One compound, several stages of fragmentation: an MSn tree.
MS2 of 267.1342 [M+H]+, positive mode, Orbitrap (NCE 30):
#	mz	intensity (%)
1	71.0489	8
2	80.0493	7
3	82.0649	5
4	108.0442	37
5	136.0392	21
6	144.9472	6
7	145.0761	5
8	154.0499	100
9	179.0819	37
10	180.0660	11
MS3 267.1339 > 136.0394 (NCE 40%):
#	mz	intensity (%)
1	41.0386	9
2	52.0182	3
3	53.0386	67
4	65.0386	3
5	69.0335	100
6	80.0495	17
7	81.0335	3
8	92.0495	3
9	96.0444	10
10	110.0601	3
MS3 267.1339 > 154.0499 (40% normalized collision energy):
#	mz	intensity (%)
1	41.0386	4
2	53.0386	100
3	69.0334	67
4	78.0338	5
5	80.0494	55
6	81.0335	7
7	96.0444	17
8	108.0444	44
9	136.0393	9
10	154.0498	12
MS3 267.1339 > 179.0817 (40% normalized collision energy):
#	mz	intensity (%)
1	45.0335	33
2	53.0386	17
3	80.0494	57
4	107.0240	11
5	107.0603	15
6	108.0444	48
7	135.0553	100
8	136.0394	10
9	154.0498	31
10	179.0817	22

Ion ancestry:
C13H19N2O4+ -(C6H13NO2)-> C7H6NO2+
C13H19N2O4+ -(C4H8O2)-> C9H11N2O2+
1. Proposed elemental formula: C13H18N2O4
2. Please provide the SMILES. COCC1CN(C(=O)c2ncoc2C2CC2)CCO1
